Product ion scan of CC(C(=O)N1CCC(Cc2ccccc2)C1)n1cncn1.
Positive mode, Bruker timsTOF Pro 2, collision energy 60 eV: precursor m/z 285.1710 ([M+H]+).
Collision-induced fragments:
91.055 100 C7H7+
115.055 21 C9H7+
117.071 25 C9H9+
128.063 9 C10H8+
129.070 7 C10H9+
130.078 8 C10H10+
131.087 7 C10H11+
188.144 7 C13H18N+
